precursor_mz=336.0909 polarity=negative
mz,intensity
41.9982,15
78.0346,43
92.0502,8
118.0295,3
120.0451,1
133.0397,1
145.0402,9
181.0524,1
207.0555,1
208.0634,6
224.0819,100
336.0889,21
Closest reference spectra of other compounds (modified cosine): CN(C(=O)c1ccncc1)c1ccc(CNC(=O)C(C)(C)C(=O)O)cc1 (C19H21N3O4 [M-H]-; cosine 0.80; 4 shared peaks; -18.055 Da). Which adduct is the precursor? [M-H]-. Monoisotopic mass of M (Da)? 337.0982. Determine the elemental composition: C19H16ClN3O. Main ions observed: 224.0819 C13H10N3O-; 145.0402 C8H5N2O-; 92.0502 C6H6N-; 78.0346 C5H4N-; 41.9982 CNO-. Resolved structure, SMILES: c1cc(CNc2cccc(NC(=O)c3ccccc3Cl)c2)ccn1. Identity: 2-chloro-N-{3-[(4-pyridinylmethyl)amino]phenyl}benzamide. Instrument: Orbitrap ID-X, MSn scans merged into one pseudo-MS2. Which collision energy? merged NCE 20/30/40/60.
